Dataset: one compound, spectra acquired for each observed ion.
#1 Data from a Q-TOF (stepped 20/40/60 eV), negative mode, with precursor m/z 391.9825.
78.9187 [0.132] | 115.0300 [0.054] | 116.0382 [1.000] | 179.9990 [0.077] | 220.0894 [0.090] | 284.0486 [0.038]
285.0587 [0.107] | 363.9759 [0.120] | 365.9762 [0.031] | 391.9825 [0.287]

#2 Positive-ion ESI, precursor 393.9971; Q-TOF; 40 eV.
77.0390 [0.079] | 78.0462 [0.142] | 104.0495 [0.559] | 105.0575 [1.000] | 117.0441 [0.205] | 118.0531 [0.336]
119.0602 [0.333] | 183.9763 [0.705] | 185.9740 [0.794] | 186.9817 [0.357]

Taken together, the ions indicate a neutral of 392.9898 from 391.9825 as [M-H]-; 392.9898 from 393.9971 as [M+H]+.
So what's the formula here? C14H12BrN5O2S
For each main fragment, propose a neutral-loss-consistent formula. from the [M-H]- precursor, 78.9187 Br-
Molecule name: N-(4-bromo-3-methylphenyl)-3-(1H-1,2,3,4-tetrazol-1-yl)benzene-1-sulfonamide
Compound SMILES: Cc1cc(NS(=O)(=O)c2cccc(-n3cnnn3)c2)ccc1Br
